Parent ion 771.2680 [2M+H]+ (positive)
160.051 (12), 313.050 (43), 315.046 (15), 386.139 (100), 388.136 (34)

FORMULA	C19H20ClN5O2
GROUPS	amide; benzene ring; pyridine; pyrazole; aryl chloride
SMILES	c1(C(=O)NCC(C)C)ccc(NC(=O)c2cnc3c(cnn3C)c2)cc1Cl
INSTRUMENT	Bruker timsTOF Pro 2
COLLISION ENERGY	20/40/60 eV combined
CCS	278.1
